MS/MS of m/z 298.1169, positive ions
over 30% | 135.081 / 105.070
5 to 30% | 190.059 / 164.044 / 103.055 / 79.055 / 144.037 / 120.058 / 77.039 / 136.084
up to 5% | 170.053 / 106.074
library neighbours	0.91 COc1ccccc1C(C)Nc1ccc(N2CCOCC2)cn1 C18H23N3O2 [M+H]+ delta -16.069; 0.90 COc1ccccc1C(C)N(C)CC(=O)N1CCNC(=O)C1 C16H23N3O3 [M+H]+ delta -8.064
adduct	[M+H]+
formula	C14H14F3N3O
smiles	c1(C(C)Nc2nccc(C(F)(F)F)n2)ccccc1OC
instrument	Bruker timsTOF Pro 2
collision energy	40 eV
ccs	162.7
